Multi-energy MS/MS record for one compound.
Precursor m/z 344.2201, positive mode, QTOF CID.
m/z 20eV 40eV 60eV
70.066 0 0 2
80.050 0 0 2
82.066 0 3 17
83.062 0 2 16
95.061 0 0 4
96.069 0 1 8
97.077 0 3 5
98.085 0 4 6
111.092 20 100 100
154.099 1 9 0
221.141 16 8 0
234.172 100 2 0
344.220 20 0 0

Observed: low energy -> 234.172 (C12H20N5+) base peak; high energy -> 111.092 (C6H11N2+) base peak.
State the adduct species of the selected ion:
[M+H]+
Major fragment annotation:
234.172 C12H20N5+, 221.141 C11H17N4O+, 111.092 C6H11N2+, 82.066 C5H8N+
Give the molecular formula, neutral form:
C17H25N7O
Structure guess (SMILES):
Cc1nnc(CN2CCN(C)C(c3nc(C4CC4)no3)C2)n1C1CC1
